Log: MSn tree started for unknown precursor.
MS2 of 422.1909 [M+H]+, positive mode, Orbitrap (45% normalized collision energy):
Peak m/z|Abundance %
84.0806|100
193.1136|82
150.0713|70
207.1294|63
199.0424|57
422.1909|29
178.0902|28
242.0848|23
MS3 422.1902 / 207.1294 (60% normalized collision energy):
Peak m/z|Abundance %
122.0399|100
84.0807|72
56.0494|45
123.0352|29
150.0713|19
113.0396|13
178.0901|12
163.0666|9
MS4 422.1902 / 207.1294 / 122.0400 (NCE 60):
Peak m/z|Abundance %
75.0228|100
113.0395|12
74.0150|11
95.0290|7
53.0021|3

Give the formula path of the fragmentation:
C21H29FN3O3S+, minus C9H13NO3S gives C12H16FN2+, minus C5H11N gives C7H5FN+
Neutral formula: C21H28FN3O3S
Structural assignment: CCCOc1ccc(S(=O)(=O)NCCN2CCN(c3ccc(F)cc3)CC2)cc1
